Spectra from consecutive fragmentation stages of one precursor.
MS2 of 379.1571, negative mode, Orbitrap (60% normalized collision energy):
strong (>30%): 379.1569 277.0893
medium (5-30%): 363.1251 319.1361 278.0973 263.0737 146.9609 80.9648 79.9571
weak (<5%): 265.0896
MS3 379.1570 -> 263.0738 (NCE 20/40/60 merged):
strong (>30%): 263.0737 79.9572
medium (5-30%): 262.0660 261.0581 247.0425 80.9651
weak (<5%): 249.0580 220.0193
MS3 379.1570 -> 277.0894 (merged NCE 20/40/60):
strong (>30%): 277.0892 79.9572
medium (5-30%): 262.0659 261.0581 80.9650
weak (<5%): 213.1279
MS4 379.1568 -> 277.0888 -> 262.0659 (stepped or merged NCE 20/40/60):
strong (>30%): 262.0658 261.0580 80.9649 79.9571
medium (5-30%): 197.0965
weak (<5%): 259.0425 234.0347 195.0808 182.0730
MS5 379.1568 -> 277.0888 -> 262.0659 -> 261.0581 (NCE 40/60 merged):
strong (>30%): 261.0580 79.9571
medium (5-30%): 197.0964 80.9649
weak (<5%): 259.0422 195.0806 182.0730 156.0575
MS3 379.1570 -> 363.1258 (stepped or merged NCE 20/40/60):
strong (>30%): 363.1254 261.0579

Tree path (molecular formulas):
C20H27O5S- -(C6H12O2)-> C14H15O3S-
C20H27O5S- -(C5H10O2)-> C15H17O3S- -(CH3)-> C14H14O3S- -(H)-> C14H13O3S-
C20H27O5S- -(CH4)-> C19H23O5S-
- By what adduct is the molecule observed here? [M-H]-
- Assigned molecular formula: C20H28O5S
- Superclass/class: Diterpenoids
- Proposed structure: CC(C)c1cc2c(cc1S(=O)(=O)O)C1(C)CCCC(C)(C(=O)O)C1CC2
- Any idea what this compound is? Ecabet
